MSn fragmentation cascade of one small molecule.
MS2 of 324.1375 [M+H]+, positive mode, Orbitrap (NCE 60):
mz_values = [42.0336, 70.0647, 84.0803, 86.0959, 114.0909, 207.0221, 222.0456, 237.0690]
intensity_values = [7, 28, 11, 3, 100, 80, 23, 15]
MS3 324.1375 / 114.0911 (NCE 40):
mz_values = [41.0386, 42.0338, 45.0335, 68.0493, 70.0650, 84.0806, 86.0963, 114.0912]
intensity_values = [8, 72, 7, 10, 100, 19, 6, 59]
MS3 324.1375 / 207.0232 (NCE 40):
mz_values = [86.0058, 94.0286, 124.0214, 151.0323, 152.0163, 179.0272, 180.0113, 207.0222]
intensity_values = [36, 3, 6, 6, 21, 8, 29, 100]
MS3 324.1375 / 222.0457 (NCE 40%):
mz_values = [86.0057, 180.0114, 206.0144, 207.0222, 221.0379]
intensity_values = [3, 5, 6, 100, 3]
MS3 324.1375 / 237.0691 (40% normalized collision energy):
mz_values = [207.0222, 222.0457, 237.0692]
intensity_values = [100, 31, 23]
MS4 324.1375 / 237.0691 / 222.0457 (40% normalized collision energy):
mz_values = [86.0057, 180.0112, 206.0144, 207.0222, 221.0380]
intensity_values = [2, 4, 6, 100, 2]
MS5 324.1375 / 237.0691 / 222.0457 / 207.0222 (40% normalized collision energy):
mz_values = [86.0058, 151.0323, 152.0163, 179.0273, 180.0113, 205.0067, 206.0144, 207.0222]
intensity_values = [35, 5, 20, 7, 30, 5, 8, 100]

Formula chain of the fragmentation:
C15H22N3O3S+, minus C9H10N2O2S gives C6H12NO+
C15H22N3O3S+, minus C6H15NO gives C9H7N2O2S+
C15H22N3O3S+, minus C5H12NO gives C10H10N2O2S+
C15H22N3O3S+, minus C4H9NO gives C11H13N2O2S+, minus CH3 gives C10H10N2O2S+, minus CH3 gives C9H7N2O2S+
FORMULA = C15H21N3O3S
SMILES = COc1ccc(OC)c2sc(NCCN3CCOCC3)nc12
